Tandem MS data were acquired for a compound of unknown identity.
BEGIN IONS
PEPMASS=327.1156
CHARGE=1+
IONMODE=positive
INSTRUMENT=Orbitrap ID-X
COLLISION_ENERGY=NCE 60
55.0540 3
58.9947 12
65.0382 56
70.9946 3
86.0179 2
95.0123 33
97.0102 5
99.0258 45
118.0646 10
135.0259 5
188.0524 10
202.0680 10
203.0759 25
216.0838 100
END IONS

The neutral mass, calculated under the [M+H]+ assumption, is 327.1156 - 1.0073 = 326.1083 Da.
Within 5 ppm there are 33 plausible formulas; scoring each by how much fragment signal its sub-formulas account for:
C8H16F2N8O2S -0.5 ppm, 100%
C13H19ClN6S +0.9 ppm, 90%
C18H18N2O2S -1.8 ppm, 100%
C9H20FN6O2PS -2.1 ppm, 100%
C11H15FN8OS +3.0 ppm, 90%
Result: C18H18N2O2S (-1.8 ppm, RDBE 11). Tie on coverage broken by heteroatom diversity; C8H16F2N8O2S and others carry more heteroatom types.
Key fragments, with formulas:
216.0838 C13H14NS+, loss of C5H5NO2
203.0759 C12H13NS+, loss of C6H6NO2
202.0680 C12H12NS+, loss of C6H7NO2
188.0524 C11H10NS+, loss of C7H9NO2
95.0123 C5H3O2+, loss of C13H16N2S
Fragment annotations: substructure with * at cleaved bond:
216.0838 *CCc1sc(-c2cccc(C)c2)nc1C
203.0759 *Cc1sc(-c2cccc(C)c2)nc1C
202.0680 *Cc1sc(-c2cccc(C)c2)nc1C
188.0524 *c1sc(-c2cccc(C)c2)nc1C
Annotation: c1(CCNC(=O)c2ccco2)sc(-c2cccc(C)c2)nc1C, C18H18N2O2S
